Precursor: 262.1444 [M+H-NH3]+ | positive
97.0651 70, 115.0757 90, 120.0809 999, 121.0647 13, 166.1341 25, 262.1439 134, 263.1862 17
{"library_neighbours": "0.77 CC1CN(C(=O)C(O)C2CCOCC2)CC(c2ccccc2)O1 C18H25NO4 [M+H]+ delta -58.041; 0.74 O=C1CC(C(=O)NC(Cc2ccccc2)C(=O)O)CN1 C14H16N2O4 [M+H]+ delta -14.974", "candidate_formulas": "C15H22N2O3 (+2.3 ppm), C13H27O4P (-3.7 ppm), C10H23ClN6O (+5.3 ppm); 13 CHNOPSFCl formulas within 10 ppm", "formula": "C15H22N2O3", "smiles": "C1(CO)(C(=O)Nc2ccc(C(C)N)cc2)CCOCC1", "instrument": "Bruker timsTOF Pro 2", "collision_energy": "20 eV", "ccs": "161.6"}
